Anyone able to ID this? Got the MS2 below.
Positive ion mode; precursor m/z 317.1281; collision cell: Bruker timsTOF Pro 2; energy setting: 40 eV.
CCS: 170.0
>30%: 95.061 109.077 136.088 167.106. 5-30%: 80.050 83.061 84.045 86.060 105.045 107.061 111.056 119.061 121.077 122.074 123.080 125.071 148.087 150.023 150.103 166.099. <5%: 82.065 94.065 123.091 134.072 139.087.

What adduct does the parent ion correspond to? [M+H]+
Composition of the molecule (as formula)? C12H20N4O4S
What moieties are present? sulfonamide; morpholine; pyrazole
Translate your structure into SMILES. Cn1cc(C2CN(S(=O)(=O)N3CCOCC3)CCO2)cn1
